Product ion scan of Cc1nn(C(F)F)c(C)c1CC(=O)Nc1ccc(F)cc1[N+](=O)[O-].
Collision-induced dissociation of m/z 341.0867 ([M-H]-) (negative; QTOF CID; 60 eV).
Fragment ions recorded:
74.003:23 89.015:100 89.999:6 100.007:78 117.047:4 125.026:10 125.029:13 155.026:18
CCS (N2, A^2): 172.8
